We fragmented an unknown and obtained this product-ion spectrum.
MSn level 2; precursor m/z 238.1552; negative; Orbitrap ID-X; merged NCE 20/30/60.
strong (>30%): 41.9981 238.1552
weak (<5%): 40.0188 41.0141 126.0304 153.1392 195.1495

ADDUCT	[M-H]-
FRAGMENTS	126.0304 C4H4N3O2-, 41.9981 CNO-
FORMULA	C12H21N3O2
CLASS	Pyrimidines and pyrimidine derivatives
GROUPS	aniline nitrogen, pyrimidine, long alkyl chain
SMILES	CCCCCCCCNc1cc(=O)[nH]c(=O)[nH]1
